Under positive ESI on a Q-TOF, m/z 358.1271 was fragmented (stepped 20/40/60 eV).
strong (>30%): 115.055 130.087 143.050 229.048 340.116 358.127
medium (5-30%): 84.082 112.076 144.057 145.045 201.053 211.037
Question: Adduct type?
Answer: [M+H]+
Question: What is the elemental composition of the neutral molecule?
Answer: C17H18F3NO4
Question: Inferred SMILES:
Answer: O=C(O)C1CCCN(C(=O)C2CC2c2ccccc2OC(F)(F)F)C1
